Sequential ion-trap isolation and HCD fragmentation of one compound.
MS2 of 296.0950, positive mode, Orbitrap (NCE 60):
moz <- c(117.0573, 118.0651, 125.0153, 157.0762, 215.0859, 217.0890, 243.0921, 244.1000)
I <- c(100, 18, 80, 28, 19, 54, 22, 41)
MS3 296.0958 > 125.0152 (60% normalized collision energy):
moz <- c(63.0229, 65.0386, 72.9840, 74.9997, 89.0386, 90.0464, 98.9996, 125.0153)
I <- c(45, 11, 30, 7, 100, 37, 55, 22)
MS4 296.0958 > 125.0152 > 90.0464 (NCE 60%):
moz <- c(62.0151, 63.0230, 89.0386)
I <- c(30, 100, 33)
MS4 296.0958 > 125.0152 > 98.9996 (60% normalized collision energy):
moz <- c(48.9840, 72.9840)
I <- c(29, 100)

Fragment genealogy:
C17H15ClN3+ -(C10H9N3)-> C7H6Cl+ -(Cl)-> C7H6+
C17H15ClN3+ -(C10H9N3)-> C7H6Cl+ -(C2H2)-> C5H4Cl+
Question: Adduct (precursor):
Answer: [M+H-H2O]+
Question: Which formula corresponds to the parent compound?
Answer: C17H16ClN3O
Question: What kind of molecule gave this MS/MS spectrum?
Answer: Diphenylmethanes
Question: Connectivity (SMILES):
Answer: NCC(O)(c1ccc(Cl)cc1)c1ccc(-c2cn[nH]c2)cc1
